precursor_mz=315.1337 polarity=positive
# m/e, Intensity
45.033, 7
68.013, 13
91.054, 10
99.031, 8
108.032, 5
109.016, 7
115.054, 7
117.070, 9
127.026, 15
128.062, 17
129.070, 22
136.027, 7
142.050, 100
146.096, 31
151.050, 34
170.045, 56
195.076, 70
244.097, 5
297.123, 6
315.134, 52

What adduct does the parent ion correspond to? [M+H]+
Candidate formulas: C17H18N2O4 (-0.7 ppm), C14H22ClF3O2 (+1.2 ppm), C10H18N8O2S (-2.9 ppm), C7H20Cl2N10 (+4.7 ppm); 24 CHNOPSFCl formulas within 5 ppm
Based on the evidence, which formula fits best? C17H18N2O4
Which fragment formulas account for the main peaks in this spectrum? 195.076 C9H11N2O3+; 151.050 C7H7N2O2+; 146.096 C10H12N+
Indicative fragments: 91.054 = benzyl/tropylium
Tentative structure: COc1c[nH]c(C(=O)N2CCOC(c3ccccc3)C2)cc1=O
Instrument: Orbitrap ID-X, MSn scans merged into one pseudo-MS2
Collision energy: NCE 20/30/40/60 merged
